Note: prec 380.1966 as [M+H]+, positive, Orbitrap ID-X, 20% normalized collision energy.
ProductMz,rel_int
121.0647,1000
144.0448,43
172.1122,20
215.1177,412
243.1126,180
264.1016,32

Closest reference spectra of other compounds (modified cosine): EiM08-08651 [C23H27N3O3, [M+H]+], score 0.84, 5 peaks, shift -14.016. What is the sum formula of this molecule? C22H25N3O3. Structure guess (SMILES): COc1ccc(CNC(=O)C(NC(=O)c2cc3ccccc3[nH]2)C(C)C)cc1. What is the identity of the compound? EiM08-08769.
